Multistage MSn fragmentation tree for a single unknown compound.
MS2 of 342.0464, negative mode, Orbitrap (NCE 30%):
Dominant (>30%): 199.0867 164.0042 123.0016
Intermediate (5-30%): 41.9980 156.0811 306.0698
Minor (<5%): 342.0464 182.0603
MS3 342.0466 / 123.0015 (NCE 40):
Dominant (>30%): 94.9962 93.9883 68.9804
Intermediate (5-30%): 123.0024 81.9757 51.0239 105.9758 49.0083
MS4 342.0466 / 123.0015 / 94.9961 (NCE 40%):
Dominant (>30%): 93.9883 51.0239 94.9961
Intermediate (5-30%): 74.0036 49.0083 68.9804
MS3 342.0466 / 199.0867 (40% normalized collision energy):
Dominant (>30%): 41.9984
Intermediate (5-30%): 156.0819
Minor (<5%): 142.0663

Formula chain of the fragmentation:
C17H13ClN3OS-, minus C12H10ClNO gives C5H3N2S-, minus N2 gives C5H3S-
C17H13ClN3OS-, minus C5H2ClNS gives C12H11N2O-
{"adduct": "[M-H]-", "formula": "C17H14ClN3OS", "smiles": "O=C(CNc1cccc2ccccc12)NN=Cc1ccc(Cl)s1"}
